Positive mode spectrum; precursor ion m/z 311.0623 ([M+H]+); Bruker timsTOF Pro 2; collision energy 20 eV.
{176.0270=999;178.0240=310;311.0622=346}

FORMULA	C14H15ClN2O2S
FRAGMENTS	176.0270 C10H7ClN+
GROUPS	sulfone; secondary amine; benzene ring; pyridine; aryl chloride
SMILES	N(Cc1ccc(Cl)c2cccnc12)C1CCS(=O)(=O)C1
